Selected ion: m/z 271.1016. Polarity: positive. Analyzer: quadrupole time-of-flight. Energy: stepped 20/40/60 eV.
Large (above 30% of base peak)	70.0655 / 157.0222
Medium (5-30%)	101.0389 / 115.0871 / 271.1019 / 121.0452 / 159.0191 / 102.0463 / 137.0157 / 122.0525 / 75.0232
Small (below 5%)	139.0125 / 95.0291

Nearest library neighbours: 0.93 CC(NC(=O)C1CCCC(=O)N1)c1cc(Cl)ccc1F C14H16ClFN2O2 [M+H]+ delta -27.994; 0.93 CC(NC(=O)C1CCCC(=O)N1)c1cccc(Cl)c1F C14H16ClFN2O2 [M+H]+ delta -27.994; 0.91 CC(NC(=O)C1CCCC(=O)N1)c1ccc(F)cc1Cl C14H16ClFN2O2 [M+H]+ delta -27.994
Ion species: [M+H]+
Top-ranked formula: C13H16ClFN2O
DBE: 6
SMILES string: CC(NC(=O)C1CCCN1)c1ccc(Cl)c(F)c1
